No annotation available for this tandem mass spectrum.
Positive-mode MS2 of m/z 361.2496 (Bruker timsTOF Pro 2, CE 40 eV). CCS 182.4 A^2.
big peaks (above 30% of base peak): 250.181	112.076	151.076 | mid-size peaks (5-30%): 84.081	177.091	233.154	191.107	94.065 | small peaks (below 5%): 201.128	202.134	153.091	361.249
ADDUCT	[M+H]+
NEUTRAL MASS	360.2413
PRECURSOR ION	C21H33N2O3+
FRAGMENTS	250.181 C15H24NO2+, 177.091 C11H13O2+, 151.076 C9H11O2+, 112.076 C6H10NO+, 84.081 C5H10N+
FORMULA	C21H32N2O3
RDBE	7
GROUPS	amide; methoxy; secondary amine; benzene ring; piperidine
SMILES	COc1ccc(CCC2CCCCN2C(=O)C2CCNCC2)cc1OC
